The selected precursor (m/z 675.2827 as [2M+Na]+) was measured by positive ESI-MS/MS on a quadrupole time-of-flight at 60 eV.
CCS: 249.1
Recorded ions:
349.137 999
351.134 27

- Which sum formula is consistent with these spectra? C16H23FN2O2S
